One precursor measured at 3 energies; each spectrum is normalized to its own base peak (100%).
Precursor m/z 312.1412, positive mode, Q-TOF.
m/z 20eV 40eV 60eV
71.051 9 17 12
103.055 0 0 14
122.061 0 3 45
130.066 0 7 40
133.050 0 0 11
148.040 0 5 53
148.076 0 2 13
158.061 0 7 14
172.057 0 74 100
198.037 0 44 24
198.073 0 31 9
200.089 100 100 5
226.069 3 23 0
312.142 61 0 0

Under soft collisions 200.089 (C10H12F2NO+) leads; under hard collisions 172.057 (C8H8F2NO+) leads.
- Which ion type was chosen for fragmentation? [M+H]+
- Which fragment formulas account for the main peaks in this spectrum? 226.069 C11H10F2NO2+, 200.089 C10H12F2NO+, 198.073 C10H10F2NO+, 198.037 C9H6F2NO2+, 172.057 C8H8F2NO+, 148.076 C9H10NO+, 71.051 C4H7O+
- Elemental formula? C16H19F2NO3
- SMILES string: O=C(CC1CCCO1)N1CCCc2cc(OC(F)F)ccc21
